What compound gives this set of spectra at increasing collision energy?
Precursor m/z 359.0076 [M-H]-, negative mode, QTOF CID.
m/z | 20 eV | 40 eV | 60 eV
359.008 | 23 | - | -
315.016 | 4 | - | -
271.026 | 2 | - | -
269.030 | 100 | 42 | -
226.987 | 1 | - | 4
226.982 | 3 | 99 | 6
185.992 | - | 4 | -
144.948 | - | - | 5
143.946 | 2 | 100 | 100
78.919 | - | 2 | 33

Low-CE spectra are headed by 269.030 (C11H14BrN2O-); high-CE spectra are headed by 143.946 (C4H3BrN-).
Assign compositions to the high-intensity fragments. 269.030 C11H14BrN2O-; 226.982 C8H8BrN2O-; 143.946 C4H3BrN-; 78.919 Br-. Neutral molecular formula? C13H17BrN2O3S. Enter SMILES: CC(C)n1cc(Br)cc1C(=O)NC1(C(=O)O)CCSC1.
